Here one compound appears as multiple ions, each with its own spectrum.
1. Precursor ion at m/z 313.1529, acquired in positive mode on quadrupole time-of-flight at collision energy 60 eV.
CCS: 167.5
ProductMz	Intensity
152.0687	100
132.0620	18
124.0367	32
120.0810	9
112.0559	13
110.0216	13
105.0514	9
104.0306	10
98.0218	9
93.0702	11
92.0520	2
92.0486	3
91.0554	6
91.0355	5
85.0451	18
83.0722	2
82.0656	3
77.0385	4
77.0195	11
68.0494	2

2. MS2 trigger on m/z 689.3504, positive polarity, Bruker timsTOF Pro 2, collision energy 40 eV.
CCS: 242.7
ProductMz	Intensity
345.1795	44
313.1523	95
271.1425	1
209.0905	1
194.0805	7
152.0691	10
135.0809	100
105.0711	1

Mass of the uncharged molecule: 344.1718 from 313.1529 as [M+H-CH3OH]+; 344.1716 from 689.3504 as [2M+H]+.
{"formula": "C17H23F3N2O2", "fragments": "from the [M+H-CH3OH]+ precursor, 152.0687 C6H9F3N+; 132.0620 C6H8F2N+; 124.0367 C4H5F3N+; 110.0216 C3H3F3N+; 93.0702 C7H9+", "smiles": "COCc1ccc(CNC2CCC(C(F)(F)F)N(C(C)=O)C2)cc1", "name": "1-[5-({[4-(methoxymethyl)phenyl]methyl}amino)-2-(trifluoromethyl)piperidin-1-yl]ethan-1-one"}
